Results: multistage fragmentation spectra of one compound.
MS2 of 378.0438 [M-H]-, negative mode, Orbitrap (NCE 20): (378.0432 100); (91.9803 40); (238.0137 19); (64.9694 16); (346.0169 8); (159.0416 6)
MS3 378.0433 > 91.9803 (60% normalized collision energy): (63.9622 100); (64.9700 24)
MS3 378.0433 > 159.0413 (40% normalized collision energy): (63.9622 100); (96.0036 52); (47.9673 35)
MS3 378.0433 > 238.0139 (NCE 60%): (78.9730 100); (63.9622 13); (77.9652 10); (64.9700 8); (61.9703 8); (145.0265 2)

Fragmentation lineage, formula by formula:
C15H15F3NO3S2- -(C14H13F3OS)-> CH2NO2S-
C15H15F3NO3S2- -(C4H9FO2S)-> C11H6F2NOS-
Neutral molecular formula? C15H16F3NO3S2
Molecular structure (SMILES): COC(CNS(=O)(=O)Cc1ccc(C(F)(F)F)cc1)c1ccsc1
